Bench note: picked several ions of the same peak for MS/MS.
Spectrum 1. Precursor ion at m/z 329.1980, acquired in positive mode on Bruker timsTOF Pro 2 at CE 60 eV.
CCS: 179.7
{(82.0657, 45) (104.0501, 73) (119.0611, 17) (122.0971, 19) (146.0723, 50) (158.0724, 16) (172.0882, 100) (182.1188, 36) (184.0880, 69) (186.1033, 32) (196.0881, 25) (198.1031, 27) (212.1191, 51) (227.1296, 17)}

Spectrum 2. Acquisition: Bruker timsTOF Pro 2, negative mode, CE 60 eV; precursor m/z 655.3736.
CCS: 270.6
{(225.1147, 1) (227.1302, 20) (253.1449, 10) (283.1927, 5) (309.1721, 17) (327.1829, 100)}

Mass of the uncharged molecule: 328.1907 from 329.1980 as [M+H]+, 328.1904 from 655.3736 as [2M-H]-.
Question: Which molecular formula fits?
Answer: C18H24N4O2
Question: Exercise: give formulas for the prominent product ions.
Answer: from the [M+H]+ precursor, 212.1191 C13H14N3+; 184.0880 C11H10N3+; 172.0882 C10H10N3+; 146.0723 C8H8N3+; 82.0657 C5H8N+
Question: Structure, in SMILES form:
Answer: O=C(O)CCCCN1CCC(c2nc(-c3ccccc3)n[nH]2)CC1
